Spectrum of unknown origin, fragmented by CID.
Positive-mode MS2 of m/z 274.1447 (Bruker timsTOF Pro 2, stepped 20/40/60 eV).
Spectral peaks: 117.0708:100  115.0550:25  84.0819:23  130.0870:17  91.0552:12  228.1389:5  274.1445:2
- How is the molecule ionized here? [M+H]+
- MONOISOTOPIC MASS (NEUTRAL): 273.1365
- Fragment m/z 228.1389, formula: C15H18NO+
- Precursor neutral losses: CH2O2 (formic acid (or H2O + CO)) to 228.1389
- Substructure-indicative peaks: 91.0552 = benzyl/tropylium
- Candidate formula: C16H19NO3
- How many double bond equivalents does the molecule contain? 8
- What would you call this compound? 1-(2,3-dihydro-1H-indene-1-amido)cyclopentane-1-carboxylic acid
- Give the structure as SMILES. O=C(NC1(C(=O)O)CCCC1)C1CCc2ccccc21
